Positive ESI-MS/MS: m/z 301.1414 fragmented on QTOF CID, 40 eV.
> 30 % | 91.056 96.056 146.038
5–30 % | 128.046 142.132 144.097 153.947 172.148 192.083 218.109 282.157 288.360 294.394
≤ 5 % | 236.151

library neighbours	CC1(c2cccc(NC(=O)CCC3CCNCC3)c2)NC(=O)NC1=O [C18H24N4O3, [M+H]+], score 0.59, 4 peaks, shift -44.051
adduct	[M+H]+
neutral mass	300.1335
formula	C14H16N6O2
groups	amide, methoxy, piperazine, pyrimidine
smiles	COc1ccnc(N2CCN(C(=O)c3cnccn3)CC2)n1
